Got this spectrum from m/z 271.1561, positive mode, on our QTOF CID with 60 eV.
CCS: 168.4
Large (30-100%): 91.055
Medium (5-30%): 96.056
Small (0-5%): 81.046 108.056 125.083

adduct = [M+H]+
formula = C15H18N4O
smiles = CCC(C(=O)NCc1nccc(N)n1)c1ccccc1
name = N-[(4-aminopyrimidin-2-yl)methyl]-2-phenylbutanamide
